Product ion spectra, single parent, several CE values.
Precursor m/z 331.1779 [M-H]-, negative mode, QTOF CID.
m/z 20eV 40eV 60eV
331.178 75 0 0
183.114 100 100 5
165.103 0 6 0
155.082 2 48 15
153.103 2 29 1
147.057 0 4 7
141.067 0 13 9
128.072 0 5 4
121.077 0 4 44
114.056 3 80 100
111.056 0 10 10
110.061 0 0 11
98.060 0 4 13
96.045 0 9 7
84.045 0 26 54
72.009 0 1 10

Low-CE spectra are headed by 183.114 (C9H15N2O2-); high-CE spectra are headed by 114.056 (C5H8NO2-).
Best-fit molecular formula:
C17H24N4O3
Give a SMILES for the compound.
C(=O)(C1CCCO1)N1CCN(C(=O)Nc2ccc(C)nc2C)CC1
